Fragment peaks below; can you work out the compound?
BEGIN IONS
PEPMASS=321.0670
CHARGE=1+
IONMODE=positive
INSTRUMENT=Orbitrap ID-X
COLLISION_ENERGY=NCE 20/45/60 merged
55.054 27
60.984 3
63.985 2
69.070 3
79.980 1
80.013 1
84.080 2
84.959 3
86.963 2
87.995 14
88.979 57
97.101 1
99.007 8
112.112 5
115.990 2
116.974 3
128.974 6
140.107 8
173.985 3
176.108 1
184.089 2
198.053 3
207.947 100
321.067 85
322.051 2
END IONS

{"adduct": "[M+H]+", "formula": "C12H17ClN2O4S", "smiles": "CCC1CCCN(C(=O)c2cc(S(N)(=O)=O)oc2Cl)C1"}
